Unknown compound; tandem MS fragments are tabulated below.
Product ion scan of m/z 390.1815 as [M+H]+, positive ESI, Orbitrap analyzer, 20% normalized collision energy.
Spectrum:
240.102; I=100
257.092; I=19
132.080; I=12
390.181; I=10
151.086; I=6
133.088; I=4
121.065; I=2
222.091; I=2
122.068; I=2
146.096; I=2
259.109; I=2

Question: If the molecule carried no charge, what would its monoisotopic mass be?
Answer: 389.1739
Question: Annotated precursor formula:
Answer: C23H24N3O3+
Question: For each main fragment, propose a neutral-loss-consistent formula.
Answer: 257.092 C14H13N2O3+; 240.102 C15H14NO2+; 151.086 C8H11N2O+; 133.088 C9H11N+; 132.080 C9H10N+
Question: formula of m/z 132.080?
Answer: C9H10N+
Question: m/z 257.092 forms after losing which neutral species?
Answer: C9H11N
Question: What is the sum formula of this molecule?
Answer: C23H23N3O3
Question: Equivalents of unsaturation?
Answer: 14
Question: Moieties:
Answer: amide, aniline nitrogen, benzene ring, furan
Question: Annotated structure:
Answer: CC(=O)Nc1ccc(NC(=O)c2ccoc2CN2c3ccccc3CC2C)cc1
